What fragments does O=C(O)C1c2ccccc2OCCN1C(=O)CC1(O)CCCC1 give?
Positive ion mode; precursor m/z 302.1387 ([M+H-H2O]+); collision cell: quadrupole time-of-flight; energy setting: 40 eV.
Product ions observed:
strong (>30%): 148.076 [C9H10NO+]
medium (5-30%): 81.071 [C6H9+] 84.045 [C4H6NO+] 121.066 [C8H9O+] 130.066 [C9H8N+] 131.068 132.081 [C9H10N+] 133.085
Ion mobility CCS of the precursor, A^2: 172.9
